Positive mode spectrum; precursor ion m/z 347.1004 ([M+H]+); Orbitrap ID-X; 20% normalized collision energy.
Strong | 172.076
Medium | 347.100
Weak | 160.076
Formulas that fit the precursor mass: C10H15ClF4N6O (-0.2 ppm), C18H13F3N2O2 (+0.6 ppm), C14H23N2O2PS2 (-2.1 ppm), C15H23ClN2OS2 (-2.6 ppm); 50 CHNOPSFCl formulas within 5 ppm
Identify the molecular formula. C18H13F3N2O2
Identify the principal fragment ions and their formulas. 172.076 C11H10NO+
Which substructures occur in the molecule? amide; benzene ring; pyridine; aryl fluoride
Structure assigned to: 2,3,4-trifluoro-N-[(1-methyl-2-oxo-1,2-dihydroquinolin-3-yl)methyl]benzamide
Give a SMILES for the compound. Cn1c(=O)c(CNC(=O)c2ccc(F)c(F)c2F)cc2ccccc21
